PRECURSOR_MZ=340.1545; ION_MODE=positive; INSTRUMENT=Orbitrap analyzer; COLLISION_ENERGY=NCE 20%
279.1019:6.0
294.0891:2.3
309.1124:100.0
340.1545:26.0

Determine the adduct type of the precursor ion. [M+H]+. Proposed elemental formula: C20H21NO4. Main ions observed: 309.1124 C19H17O4+; 279.1019 C18H15O3+. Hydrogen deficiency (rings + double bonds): 11. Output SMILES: COc1ccc2c(c1OC)CC1c3c(cc4c(c3-2)OCO4)CCN1C. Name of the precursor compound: Crebanine. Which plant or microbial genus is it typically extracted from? Stephania.
